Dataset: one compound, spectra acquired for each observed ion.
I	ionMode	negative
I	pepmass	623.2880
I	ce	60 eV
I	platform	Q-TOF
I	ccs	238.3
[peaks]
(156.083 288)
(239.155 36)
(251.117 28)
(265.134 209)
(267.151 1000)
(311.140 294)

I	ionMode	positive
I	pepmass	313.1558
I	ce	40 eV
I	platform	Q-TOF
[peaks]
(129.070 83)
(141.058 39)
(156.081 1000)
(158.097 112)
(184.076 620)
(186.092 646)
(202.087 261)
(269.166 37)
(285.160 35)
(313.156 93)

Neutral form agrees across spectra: 312.1476 from 623.2880 as [2M-H]-; 312.1485 from 313.1558 as [M+H]+.
FORMULA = C18H20N2O3
FRAGMENTS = from the [M+H]+ precursor, 186.092 C12H12NO+, 184.076 C12H10NO+, 158.097 C11H12N+, 156.081 C11H10N+, 141.058 C10H7N+
SMILES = Cc1ccc2nc(C)c(C(=O)N3CCCCC3C(=O)O)cc2c1
